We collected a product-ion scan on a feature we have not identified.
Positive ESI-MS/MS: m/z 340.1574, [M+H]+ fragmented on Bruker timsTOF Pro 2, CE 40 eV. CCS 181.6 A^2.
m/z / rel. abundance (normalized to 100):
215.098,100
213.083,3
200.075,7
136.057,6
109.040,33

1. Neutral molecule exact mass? 339.1495
2. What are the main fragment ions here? 215.098 C13H12FN2+; 200.075 C12H9FN2+; 109.040 C5H5N2O+
3. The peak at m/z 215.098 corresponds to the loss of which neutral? C5H7N3O
4. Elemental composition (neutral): C18H18FN5O
5. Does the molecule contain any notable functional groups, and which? amide; benzene ring; pyrrolidine; imidazole; pyrazole; aryl fluoride
6. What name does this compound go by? 4-(2-fluorophenyl)-2-[1-(1-methyl-1H-pyrazole-4-carbonyl)pyrrolidin-2-yl]-1H-imidazole
7. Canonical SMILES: Cn1cc(C(=O)N2CCCC2c2nc(-c3ccccc3F)c[nH]2)cn1
